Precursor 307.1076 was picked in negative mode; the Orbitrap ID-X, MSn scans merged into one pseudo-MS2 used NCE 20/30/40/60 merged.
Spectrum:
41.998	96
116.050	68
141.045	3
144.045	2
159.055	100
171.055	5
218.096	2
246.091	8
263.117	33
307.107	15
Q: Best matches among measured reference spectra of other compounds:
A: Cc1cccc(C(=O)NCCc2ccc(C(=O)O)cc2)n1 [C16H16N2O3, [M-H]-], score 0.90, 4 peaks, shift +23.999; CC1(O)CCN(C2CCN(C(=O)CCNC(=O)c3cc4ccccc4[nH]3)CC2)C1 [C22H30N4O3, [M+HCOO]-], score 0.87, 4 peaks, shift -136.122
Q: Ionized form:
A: [M-H]-
Q: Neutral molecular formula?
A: C18H16N2O3
Q: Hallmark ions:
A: 41.998 = cyanate
Q: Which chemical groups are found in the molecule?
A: carboxylic acid; amide; benzene ring; indole
Q: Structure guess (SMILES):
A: O=C(NC(Cc1ccccc1)C(=O)O)c1cc2ccccc2[nH]1
Q: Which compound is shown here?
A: 1H-indole-2-carboxylic acid L-phenylalanine
